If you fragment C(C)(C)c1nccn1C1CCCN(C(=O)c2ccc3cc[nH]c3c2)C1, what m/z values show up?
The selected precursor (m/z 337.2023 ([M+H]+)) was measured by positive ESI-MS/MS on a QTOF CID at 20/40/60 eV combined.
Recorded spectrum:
89.040 3%
116.050 34%
144.045 100%
227.119 15%
337.203 36%
Ion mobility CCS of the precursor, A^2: 187.1
